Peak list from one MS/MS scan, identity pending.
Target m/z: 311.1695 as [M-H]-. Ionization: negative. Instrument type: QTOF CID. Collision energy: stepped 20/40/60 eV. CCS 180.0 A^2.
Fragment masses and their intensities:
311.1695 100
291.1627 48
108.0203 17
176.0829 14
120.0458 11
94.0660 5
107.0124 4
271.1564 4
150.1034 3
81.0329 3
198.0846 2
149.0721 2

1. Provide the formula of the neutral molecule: C15H22F2N4O
2. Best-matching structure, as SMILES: CC(C1CC1)n1cc(NC(=O)N2CCC(F)(F)C(C)C2)cn1
